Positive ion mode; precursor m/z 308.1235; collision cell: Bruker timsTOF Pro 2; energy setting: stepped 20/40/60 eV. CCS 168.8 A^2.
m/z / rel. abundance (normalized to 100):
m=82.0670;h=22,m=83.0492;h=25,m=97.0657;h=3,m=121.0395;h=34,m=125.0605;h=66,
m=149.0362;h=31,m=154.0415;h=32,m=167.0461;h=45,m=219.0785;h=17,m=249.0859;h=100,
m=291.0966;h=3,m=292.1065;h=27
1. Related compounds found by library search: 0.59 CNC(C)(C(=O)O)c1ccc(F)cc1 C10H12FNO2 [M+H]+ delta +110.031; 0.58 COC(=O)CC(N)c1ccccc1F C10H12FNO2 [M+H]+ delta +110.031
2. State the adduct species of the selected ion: [M+H]+
3. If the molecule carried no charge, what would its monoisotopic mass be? 307.1168
4. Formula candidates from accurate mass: C14H17N3O5 (-1.9 ppm), C13H20F2NO3P (+4.4 ppm), C18H17N3S (+6.2 ppm), C13H22ClNO5 (-7.9 ppm); 37 CHNOPSFCl formulas within 10 ppm
5. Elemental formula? C14H17N3O5
6. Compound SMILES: NC(=O)CC1(NC(=O)c2cccc(C(=O)O)n2)CCOCC1
